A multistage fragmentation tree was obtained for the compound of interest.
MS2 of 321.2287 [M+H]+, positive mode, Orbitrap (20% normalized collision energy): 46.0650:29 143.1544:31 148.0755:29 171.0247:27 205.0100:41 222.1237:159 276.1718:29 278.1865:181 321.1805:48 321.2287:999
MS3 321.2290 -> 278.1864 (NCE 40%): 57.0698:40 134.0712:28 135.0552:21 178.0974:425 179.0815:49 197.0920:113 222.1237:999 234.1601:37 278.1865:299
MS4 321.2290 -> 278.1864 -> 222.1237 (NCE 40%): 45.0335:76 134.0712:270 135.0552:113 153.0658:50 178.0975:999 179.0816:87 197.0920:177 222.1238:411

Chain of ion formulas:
C17H29N4O2+ -(C2H5N)-> C15H24N3O2+ -(C4H8)-> C11H16N3O2+
Question: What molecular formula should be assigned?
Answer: C17H28N4O2
Question: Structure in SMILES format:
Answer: CC(C)CN1CCN(C(=O)c2n[nH]c3c2CC(C)OC3C)CC1
